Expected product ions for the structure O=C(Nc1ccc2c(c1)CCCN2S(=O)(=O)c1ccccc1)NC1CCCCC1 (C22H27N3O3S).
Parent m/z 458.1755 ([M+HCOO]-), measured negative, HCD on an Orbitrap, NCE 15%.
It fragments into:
{"mz": [44.9977,141.0008,412.1694,458.1749],
 "ab": [25,100,7,4]}
